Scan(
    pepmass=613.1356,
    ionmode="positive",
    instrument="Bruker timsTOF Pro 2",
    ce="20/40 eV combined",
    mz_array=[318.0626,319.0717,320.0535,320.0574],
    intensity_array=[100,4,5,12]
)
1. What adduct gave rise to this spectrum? [2M+Na]+
2. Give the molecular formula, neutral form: C13H14ClN3O3
3. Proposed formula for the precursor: C26H28Cl2N6NaO6+
